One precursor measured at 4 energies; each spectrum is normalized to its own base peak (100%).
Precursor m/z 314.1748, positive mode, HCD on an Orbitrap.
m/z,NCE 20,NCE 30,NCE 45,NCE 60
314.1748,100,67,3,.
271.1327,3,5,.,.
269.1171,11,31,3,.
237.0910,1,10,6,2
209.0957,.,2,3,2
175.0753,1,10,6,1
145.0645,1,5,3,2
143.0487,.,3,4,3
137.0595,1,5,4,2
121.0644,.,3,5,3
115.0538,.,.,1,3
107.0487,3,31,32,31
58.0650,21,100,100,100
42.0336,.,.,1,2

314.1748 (C19H24NO3+) dominates at low energy and 58.0650 (C3H8N+) at high energy.
1. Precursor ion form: [M]+
2. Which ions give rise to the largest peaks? 269.1171 C17H17O3+, 237.0910 C16H13O2+, 175.0753 C11H11O2+, 107.0487 C7H7O+, 58.0650 C3H8N+
3. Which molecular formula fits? C19H24NO3+
4. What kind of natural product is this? Alkaloids / Tyrosine alkaloids
5. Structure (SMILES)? COc1cc2c(cc1O)CC[N+](C)(C)C2Cc1ccc(O)cc1
6. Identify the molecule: Lotusine
